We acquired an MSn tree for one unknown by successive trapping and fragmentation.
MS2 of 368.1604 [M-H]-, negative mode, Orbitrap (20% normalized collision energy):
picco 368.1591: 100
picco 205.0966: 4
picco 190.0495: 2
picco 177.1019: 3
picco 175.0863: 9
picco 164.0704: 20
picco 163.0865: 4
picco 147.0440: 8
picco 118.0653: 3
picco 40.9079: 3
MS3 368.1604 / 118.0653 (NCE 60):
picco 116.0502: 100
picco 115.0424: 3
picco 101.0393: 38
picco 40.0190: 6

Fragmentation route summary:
C20H22N3O4-, minus C12H14N2O4 gives C8H8N-
1. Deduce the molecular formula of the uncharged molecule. C20H23N3O4
2. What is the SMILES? O=C(Cn1nc2c(cc1=O)CCCCC2)NC(Cc1ccccc1)C(=O)O
